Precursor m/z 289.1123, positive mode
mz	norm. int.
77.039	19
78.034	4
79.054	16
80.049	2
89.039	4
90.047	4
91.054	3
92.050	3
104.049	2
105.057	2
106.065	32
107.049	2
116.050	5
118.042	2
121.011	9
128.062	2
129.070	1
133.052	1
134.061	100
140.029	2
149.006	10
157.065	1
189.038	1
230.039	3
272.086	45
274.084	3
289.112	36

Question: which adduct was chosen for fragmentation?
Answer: [M+H]+
Question: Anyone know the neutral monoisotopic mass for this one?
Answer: 288.1045
Question: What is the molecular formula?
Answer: C14H16N4OS
Question: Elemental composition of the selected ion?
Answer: C14H17N4OS+
Question: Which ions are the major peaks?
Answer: 272.086 C14H14N3OS+, 134.061 C8H8NO+, 106.065 C7H8N+
Question: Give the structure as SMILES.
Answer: C(N)(=O)c1cccc(CSc2nnc(C)n2CC=C)c1
Question: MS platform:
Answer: Bruker timsTOF Pro 2
Question: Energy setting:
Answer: 20/40/60 eV combined
Question: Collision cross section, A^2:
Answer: 157.6
